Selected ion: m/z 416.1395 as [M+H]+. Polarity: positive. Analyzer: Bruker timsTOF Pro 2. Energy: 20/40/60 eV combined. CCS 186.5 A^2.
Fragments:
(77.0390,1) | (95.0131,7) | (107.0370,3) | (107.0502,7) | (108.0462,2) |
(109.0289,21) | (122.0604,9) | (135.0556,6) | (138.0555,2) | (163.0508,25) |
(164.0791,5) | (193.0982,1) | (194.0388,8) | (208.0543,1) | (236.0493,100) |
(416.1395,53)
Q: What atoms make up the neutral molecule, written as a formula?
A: C19H21N5O4S
Q: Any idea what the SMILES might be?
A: Cc1occc1-c1nnc(SCC(=O)N2CCN(C(=O)c3ccco3)CC2)n1C
